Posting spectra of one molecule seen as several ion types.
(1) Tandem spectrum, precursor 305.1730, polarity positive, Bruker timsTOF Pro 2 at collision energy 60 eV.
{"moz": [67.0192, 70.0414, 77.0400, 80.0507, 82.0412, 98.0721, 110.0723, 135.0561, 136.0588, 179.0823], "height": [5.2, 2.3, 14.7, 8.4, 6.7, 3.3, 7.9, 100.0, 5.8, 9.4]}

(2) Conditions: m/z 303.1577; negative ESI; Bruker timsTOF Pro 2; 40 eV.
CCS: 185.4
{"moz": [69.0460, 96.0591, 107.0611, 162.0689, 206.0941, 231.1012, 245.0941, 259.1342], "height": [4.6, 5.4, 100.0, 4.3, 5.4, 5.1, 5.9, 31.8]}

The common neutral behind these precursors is 304.1657 from 305.1730 as [M+H]+, 304.1650 from 303.1577 as [M-H]-.
What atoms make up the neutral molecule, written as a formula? C14H20N6O2. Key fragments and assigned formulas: from the [M+H]+ precursor, 179.0823 C9H11N2O2+, 135.0561 C7H7N2O+, 110.0723 C5H8N3+, 98.0721 C4H8N3+, 82.0412 C3H4N3+. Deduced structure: CCn1ncnc1CNC(=O)c1n[nH]c2c1CC(C)OC2C.
